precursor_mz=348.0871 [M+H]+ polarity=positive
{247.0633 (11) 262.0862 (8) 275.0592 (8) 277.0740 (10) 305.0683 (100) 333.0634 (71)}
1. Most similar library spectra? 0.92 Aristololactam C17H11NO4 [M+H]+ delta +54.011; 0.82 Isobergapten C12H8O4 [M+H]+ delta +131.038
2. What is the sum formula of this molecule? C20H13NO5
3. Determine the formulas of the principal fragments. 333.0634 C19H11NO5+, 305.0683 C18H11NO4+, 277.0740 C17H11NO3+, 275.0592 C17H9NO3+, 262.0862 C17H12NO2+
4. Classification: Organoheterocyclic compounds / Quinolines and derivatives
5. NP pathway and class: Alkaloids; Tyrosine alkaloids; Isoquinoline alkaloids
6. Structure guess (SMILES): Cn1c(=O)c2c3c(ccc2c2ccc4cc5c(cc4c21)OCO5)OCO3
7. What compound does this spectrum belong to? Hydroxysanguinarine
8. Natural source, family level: Papaveraceae
9. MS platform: Orbitrap ID-X
10. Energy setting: NCE 60%
